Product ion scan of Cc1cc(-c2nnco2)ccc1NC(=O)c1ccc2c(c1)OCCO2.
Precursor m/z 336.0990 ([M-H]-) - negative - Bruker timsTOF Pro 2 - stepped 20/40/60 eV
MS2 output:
79.0192(9)
105.0222(15)
107.0138(12)
131.0617(8)
265.0625(27)
275.0847(4)
293.0931(100)
336.0992(87)
